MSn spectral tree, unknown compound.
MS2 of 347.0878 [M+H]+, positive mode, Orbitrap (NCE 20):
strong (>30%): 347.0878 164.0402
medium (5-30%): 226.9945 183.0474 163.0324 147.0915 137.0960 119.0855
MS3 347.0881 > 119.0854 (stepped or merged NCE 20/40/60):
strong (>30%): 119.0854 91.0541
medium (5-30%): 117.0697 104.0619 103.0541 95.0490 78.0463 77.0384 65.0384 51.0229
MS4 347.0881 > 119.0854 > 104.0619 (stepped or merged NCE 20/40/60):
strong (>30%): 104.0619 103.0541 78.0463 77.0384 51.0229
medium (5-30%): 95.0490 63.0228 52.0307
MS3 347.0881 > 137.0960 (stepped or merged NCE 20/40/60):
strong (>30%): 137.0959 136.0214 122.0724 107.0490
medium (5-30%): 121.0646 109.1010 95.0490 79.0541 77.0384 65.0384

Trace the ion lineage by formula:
C17H19N2O2S2+ -(C8H8N2O2S2)-> C9H11+ -(CH3)-> C8H8+
{"formula": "C17H18N2O2S2", "smiles": "Cc1cc(C)c(S(=O)(=O)Nc2nc3c(C)cccc3s2)c(C)c1"}
